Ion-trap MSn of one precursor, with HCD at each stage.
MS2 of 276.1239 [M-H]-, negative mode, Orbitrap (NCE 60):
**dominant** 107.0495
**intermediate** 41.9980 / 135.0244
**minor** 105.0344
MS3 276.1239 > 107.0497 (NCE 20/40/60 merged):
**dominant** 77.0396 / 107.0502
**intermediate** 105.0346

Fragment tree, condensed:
C15H18NO4- -(C8H11NO3)-> C7H7O-
FORMULA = C15H19NO4
SMILES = CC1CCC(C(=O)O)CN1C(=O)OCc1ccccc1
